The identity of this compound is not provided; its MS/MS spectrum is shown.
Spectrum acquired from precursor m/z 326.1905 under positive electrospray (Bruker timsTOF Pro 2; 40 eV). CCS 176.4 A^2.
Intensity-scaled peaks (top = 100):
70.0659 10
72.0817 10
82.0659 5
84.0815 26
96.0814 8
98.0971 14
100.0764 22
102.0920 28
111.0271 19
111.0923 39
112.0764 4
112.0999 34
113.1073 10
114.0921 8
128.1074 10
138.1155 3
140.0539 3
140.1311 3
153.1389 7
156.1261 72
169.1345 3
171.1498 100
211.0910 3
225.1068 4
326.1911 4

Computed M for [M+H]+: 326.1905 - 1.0073 = 325.1832
26 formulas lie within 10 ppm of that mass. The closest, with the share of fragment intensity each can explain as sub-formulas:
C11H22F3N7O -1.8 ppm, 95%
C16H27N3O2S +2.5 ppm, 100%
C13H25F2N3O4 +5.9 ppm, 99%
C9H24FN9OS +7.3 ppm, 100%
Tied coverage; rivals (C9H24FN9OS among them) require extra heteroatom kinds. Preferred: C16H27N3O2S, +2.5 ppm, RDBE 5.
Identify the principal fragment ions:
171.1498 C9H19N2O+, loss of C7H9NOS
156.1261 C8H16N2O+, loss of C8H12NOS
112.0999 C6H12N2+, loss of C10H16NO2S
111.0923 C6H11N2+, loss of C10H17NO2S
102.0920 C5H12NO+, loss of C11H16N2OS
100.0764 C5H10NO+, loss of C11H18N2OS
84.0815 C5H10N+, loss of C11H18N2O2S
Observed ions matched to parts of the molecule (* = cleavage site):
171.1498 *CN1CCN(CC(C)O)C(C)C1
156.1261 *N1CCN(CC(C)O)C(C)C1
Taken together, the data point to 2-[4-(2-hydroxypropyl)-3-methylpiperazin-1-yl]-N-[2-(thiophen-3-yl)ethyl]acetamide (C16H27N3O2S; CC(O)CN1CCN(CC(=O)NCCc2ccsc2)CC1C).
